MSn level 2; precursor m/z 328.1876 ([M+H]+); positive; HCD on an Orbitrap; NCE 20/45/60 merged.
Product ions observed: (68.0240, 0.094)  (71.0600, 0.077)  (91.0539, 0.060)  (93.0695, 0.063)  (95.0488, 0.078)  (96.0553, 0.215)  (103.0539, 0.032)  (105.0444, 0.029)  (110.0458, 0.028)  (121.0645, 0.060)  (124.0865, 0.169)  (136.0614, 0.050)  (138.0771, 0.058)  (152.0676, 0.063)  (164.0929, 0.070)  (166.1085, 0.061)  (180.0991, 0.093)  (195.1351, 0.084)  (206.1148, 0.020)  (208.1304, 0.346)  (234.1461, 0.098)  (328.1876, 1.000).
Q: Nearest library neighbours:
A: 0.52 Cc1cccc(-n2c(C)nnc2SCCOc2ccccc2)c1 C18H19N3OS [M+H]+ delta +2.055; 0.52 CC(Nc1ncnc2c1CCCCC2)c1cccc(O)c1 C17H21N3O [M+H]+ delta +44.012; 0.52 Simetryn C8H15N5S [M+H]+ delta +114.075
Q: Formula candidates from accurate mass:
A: C16H29N3S2 (+0.1 ppm), C16H21N7O (-1.3 ppm), C13H30NO6P (-2.3 ppm), C13H27F2N3O2S (+3.4 ppm); 15 CHNOPSFCl formulas within 5 ppm
Q: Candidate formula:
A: C16H21N7O
Q: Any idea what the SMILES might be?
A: C(COc1ccccc1)N(C#N)c1nc(NCC)nc(NCC)n1
Q: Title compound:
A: 4,6-bis(ethylamino)-1,3,5-triazin-2-yl(2-phenoxyethyl)cyanamide
